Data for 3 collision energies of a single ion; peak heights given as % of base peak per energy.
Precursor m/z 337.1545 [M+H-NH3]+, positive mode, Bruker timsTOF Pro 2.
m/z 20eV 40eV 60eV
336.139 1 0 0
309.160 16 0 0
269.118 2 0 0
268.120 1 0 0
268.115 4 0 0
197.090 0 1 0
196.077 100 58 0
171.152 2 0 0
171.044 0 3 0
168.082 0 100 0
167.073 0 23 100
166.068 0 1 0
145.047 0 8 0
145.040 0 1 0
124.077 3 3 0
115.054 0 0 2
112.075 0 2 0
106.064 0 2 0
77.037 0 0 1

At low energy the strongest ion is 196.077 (C13H10NO+), but at high energy 167.073 (C12H9N+) outgrows it.
{"formula": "C20H23N3O3", "smiles": "COCC1(C(N)=O)CCCN1C(=O)c1cccc(Nc2ccccc2)c1", "name": "2-(methoxymethyl)-1-[3-(phenylamino)benzoyl]pyrrolidine-2-carboxamide"}
